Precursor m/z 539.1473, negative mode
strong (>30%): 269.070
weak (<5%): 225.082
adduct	[2M-H]-
formula	C12H15ClN2O3
precursor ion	C24H29Cl2N4O6-
fragments	269.070 C12H14ClN2O3-
rdbe	6
instrument	Bruker timsTOF Pro 2
collision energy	20 eV
ccs	225.0
